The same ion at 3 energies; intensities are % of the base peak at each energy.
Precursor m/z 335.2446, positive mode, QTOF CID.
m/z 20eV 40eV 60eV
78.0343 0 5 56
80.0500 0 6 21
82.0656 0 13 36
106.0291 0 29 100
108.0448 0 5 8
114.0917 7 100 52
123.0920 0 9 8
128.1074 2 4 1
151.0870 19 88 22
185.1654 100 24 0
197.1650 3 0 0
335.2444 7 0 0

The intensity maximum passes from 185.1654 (C10H21N2O+) at low energy to 106.0291 (C6H4NO+) at high energy.
adduct: [M+H]+
fragments: 185.1654 C10H21N2O+, 151.0870 C8H11N2O+, 114.0917 C6H12NO+, 106.0291 C6H4NO+, 82.0656 C5H8N+, 80.0500 C5H6N+, 78.0343 C5H4N+
formula: C18H30N4O2
smiles: COC1CC(CN2CCCC2)N(Cc2ccc(C(=O)N(C)C)[nH]2)C1
